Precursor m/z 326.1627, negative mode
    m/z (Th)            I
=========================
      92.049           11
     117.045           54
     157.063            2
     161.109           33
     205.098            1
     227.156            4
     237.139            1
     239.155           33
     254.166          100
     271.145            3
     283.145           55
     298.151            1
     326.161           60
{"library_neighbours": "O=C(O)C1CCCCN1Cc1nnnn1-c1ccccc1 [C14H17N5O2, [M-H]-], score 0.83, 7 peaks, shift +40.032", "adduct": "[M-H]-", "formula": "C17H21N5O2", "fragments": "92.049 C6H6N-", "groups": "carboxylic acid; tertiary amine; benzene ring; pyrrolidine", "smiles": "O=C(O)C1CC2CCCCC2N1Cc1nnnn1-c1ccccc1", "instrument": "Bruker timsTOF Pro 2", "collision_energy": "20 eV", "ccs": "171.4"}
